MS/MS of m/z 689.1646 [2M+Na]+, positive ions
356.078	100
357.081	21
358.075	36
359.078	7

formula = C16H16ClN3O3
instrument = Bruker timsTOF Pro 2
collision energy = 20 eV
ccs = 247.0
